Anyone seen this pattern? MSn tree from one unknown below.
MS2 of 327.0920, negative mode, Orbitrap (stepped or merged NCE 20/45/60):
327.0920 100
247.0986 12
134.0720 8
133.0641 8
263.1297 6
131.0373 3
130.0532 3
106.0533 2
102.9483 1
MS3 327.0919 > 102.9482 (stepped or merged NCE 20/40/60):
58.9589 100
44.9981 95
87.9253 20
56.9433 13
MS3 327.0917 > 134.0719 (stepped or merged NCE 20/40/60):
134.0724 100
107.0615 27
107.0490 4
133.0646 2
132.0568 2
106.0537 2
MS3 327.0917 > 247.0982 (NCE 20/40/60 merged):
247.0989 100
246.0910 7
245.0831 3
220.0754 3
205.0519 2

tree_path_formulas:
C16H15N4O2S- -(C9H7NO2S)-> C7H8N3-
State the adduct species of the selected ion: [M-H]-. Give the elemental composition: C16H16N4O2S. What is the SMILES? c1ccc2ccn(C)c2c1S(=O)(=O)Nc1cnc(C2CC2)nc1.
